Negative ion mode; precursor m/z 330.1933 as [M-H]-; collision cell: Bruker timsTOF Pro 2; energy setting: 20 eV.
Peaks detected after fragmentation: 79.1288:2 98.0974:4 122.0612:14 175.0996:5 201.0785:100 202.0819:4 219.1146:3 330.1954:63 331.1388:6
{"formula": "C17H25N5O2", "name": "2-ethyl-2-methyl-N-(3-{[1,2,4]triazolo[4,3-a]pyridin-3-yl}propyl)morpholine-4-carboxamide", "smiles": "CCC1(C)CN(C(=O)NCCCc2nnc3ccccn23)CCO1"}
